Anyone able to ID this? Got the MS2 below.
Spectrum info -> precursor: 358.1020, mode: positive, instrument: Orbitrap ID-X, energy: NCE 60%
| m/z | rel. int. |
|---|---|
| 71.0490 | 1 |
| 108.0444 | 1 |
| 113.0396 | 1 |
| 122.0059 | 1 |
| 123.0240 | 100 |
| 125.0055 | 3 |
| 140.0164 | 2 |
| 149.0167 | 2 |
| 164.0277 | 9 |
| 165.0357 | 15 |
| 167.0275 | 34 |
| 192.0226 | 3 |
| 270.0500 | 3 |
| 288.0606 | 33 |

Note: [M+H]+ assumed; M = 358.1020 - 1.0073 = 357.0947 Da.
At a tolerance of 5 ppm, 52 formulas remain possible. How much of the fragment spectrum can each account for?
C18H16FN3O2S 0.0 ppm, 100%
C9H18F2N7O2PS -0.3 ppm, 98%
C17H18ClF2NO3 +1.1 ppm, 97%
C13H19F3NO5P -1.6 ppm, 97%
C16H18F2NO4P +1.6 ppm, 97%
Fragments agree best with C18H16FN3O2S, which has 12 rings plus double bonds and a 0.0 ppm error.
Assign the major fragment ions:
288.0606 C14H11FN3OS+, loss of C4H6O
270.0500 C14H9FN3S+, loss of C4H8O2
192.0226 C8H6N3OS+, loss of C10H11FO
164.0277 C7H6N3S+, loss of C11H11FO2
123.0240 C7H4FO+, loss of C11H13N3OS
Fragment-to-structure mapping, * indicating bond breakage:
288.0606 *Nc1nc2ccc(NC(=O)c3ccccc3F)cc2s1
164.0277 *Nc1ccc2nc(N*)sc2c1
123.0240 *C(=O)c1ccccc1F
Compound: CCCC(=O)Nc1nc2ccc(NC(=O)c3ccccc3F)cc2s1; Formula: C18H16FN3O2S
